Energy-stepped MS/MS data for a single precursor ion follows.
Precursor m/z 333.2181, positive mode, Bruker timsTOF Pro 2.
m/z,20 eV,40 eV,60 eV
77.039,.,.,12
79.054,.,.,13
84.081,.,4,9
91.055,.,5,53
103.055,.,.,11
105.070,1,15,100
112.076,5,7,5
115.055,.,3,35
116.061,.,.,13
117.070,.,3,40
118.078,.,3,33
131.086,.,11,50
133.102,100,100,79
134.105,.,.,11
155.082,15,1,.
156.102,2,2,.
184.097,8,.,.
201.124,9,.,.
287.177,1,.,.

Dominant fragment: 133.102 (C10H13+) at low energy, 105.070 (C8H9+) at high energy.
Question: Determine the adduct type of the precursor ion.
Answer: [M+H]+
Question: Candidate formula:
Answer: C19H28N2O3
Question: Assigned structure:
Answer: CCOC(=O)N1CCC(C(=O)NC(C)c2cc(C)ccc2C)CC1
